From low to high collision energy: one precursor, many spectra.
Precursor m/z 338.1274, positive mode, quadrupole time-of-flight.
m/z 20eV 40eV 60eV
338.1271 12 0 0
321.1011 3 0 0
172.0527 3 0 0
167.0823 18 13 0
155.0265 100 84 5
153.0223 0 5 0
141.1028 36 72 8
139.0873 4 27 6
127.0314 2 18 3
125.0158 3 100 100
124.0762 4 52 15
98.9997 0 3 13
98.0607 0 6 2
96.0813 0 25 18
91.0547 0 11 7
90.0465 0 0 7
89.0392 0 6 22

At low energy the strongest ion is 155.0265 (C8H8ClO+), but at high energy 125.0158 (C7H6Cl+) outgrows it.
ADDUCT	[M+H]+
FRAGMENTS	167.0823 C8H11N2O2+, 155.0265 C8H8ClO+, 141.1028 C7H13N2O+, 139.0873 C7H11N2O+, 127.0314 C7H8Cl+, 125.0158 C7H6Cl+, 124.0762 C7H10NO+, 98.9997 C5H4Cl+
FORMULA	C16H20ClN3O3
SMILES	COc1ccc(Cl)cc1CNC(=O)N1CCCC2C(=O)NCC21
